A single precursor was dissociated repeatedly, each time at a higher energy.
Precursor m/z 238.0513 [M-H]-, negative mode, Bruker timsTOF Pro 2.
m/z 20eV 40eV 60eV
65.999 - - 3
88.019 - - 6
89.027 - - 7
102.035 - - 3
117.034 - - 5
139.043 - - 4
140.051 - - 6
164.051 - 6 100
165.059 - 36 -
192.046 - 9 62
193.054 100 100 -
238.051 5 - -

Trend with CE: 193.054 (C13H7NO-) dominant early, 164.051 (C12H6N-) dominant late.
Assigned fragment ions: 193.054 C13H7NO-; 192.046 C13H6NO-; 165.059 C12H7N-; 164.051 C12H6N-
Proposed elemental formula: C14H9NO3
Can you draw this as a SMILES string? c1cccc(-c2onc3ccc(C(=O)O)cc23)c1
